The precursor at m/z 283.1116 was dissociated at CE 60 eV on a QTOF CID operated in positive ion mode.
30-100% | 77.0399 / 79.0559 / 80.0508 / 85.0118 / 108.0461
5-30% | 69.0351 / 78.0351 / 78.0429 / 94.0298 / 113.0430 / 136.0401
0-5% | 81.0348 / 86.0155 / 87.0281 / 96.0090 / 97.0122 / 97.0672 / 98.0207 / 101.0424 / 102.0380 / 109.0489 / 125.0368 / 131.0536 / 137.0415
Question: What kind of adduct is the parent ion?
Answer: [M+H]+
Question: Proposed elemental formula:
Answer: C13H18N2O3S
Question: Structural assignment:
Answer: O=C(NC1(CO)CCSCC1)c1ncoc1C1CC1
